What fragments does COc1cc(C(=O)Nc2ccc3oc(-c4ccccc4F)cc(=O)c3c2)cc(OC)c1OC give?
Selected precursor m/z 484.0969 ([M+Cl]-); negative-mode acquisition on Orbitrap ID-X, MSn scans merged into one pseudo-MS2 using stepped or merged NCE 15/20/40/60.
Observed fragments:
strong (>30%): 418.073 [C23H13FNO6-] 448.119 [C25H19FNO6-] 120.009 137.025 346.052 374.047
medium (5-30%): 122.001 135.033
